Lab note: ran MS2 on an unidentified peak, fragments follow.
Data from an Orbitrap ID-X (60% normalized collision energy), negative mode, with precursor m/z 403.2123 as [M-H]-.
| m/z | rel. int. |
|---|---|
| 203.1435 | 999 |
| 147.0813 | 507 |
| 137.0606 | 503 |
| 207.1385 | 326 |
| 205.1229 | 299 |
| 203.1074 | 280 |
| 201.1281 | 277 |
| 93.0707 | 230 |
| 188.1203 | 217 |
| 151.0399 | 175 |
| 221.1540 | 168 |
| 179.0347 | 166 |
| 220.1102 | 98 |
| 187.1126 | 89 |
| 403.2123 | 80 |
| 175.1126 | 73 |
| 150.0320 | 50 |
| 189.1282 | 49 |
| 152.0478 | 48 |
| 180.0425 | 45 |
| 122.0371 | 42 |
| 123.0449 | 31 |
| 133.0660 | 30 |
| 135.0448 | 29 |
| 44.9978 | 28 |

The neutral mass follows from [M-H]- as 403.2123 + 1.0073 = 404.2196 Da.
Exam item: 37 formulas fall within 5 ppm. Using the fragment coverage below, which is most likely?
C21H34F2O3S -0.2 ppm, 100%
C23H32O6 -0.8 ppm, 100%
C17H33N4O5P +1.8 ppm, 100%
C16H32N6O4S -2.5 ppm, 100%
C16H29FN6O5 +3.0 ppm, 100%
Result: C23H32O6 (-0.8 ppm, RDBE 8). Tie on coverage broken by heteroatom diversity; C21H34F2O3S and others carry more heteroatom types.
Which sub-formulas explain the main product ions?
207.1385 C13H19O2-, loss of C10H12O4
205.1229 C13H17O2-, loss of C10H14O4
203.1435 C14H19O-, loss of C9H12O5
147.0813 C10H11O-, loss of C13H20O5
137.0606 C8H9O2-, loss of C15H22O4
Proposed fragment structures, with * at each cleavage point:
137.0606 *OC(=O)C=CC=CC=CC
To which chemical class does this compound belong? Fatty acid esters
Natural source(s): Aspergillus ustus
The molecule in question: Ustusoic acid A (C23H32O6), SMILES CC=CC=CC=CC(=O)OC1C=C(CO)C(O)(C(=O)O)C2(C)CCCC(C)(C)C12.
